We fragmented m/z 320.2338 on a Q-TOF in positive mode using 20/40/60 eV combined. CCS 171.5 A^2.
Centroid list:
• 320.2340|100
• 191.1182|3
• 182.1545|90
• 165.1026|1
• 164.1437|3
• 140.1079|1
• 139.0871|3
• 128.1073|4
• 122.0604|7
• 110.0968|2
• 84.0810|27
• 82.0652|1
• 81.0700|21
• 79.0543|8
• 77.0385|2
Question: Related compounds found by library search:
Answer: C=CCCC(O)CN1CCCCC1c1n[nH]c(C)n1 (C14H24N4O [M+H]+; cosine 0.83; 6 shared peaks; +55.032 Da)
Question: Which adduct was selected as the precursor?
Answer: [M+H]+
Question: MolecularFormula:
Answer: C18H29N3O2
Question: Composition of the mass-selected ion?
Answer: C18H30N3O2+
Question: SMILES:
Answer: COc1cccc(CNC2CCN(C3CCCCC3O)CC2)n1
